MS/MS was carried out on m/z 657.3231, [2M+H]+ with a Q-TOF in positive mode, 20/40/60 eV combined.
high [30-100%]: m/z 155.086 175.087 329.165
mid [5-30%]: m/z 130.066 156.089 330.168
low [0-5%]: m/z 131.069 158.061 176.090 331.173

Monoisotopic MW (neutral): 328.1576
Predicted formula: C22H20N2O
Fragment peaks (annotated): 329.165 C22H21N2O+, 175.087 C10H11N2O+, 155.086 C12H11+
Structure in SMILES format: CC(NC(=O)Cc1c[nH]c2ccccc12)c1ccc2ccccc2c1
